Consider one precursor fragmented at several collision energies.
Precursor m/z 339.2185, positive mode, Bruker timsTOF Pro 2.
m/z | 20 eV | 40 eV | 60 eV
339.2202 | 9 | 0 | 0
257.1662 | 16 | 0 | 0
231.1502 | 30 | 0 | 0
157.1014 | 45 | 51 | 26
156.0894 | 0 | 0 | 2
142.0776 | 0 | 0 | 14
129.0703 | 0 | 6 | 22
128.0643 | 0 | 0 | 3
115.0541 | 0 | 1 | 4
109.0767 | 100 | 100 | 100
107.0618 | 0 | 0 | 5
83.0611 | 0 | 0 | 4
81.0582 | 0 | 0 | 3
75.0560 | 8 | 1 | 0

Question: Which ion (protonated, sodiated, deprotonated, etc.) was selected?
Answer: [M+H]+
Question: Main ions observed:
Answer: 257.1662 C16H21N2O+, 231.1502 C14H19N2O+, 157.1014 C12H13+, 142.0776 C11H10+, 129.0703 C10H9+, 109.0767 C6H9N2+
Question: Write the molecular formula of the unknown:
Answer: C20H26N4O
Question: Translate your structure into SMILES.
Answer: C(C)(c1cnn(C)c1)N(C)C(=O)NC1CC2CCCc3cccc1c32
